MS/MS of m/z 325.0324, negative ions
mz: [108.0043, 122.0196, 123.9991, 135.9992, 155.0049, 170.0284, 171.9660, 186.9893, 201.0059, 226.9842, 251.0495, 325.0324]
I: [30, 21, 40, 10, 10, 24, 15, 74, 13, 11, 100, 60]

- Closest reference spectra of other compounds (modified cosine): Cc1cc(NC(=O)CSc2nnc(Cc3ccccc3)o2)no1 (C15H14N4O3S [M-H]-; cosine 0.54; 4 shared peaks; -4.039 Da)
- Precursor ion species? [M-H]-
- Molecular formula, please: C13H14N2O4S2
- What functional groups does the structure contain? amide; sulfone; thioether; benzene ring
- Write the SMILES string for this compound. Cc1cc(NC(=O)CSc2ccc(S(C)(=O)=O)cc2)on1
- Library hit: 2-[(4-methanesulfonylphenyl)sulfanyl]-N-(3-methyl-1,2-oxazol-5-yl)acetamide
- Instrument: Bruker timsTOF Pro 2
- Collision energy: 20/40/60 eV combined
- CCS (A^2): 171.3
